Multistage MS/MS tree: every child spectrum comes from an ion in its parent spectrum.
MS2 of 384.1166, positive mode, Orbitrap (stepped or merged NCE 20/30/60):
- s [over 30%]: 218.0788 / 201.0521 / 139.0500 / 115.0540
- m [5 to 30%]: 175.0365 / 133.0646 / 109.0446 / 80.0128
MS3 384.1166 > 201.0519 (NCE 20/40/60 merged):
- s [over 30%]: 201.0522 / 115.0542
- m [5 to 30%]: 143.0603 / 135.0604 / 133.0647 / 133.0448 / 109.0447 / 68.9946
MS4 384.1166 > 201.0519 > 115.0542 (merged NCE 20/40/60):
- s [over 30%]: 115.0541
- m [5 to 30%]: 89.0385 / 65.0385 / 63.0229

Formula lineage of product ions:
C17H17F3N3O4+ -(C7H9N3O3)-> C10H8F3O+ -(CHF3O)-> C9H7+
Adduct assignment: [M+H]+
What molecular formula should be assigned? C17H16F3N3O4
Annotation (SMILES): COC(=O)c1cnn(CC(=O)NC2(c3ccc(OC(F)(F)F)cc3)CC2)c1
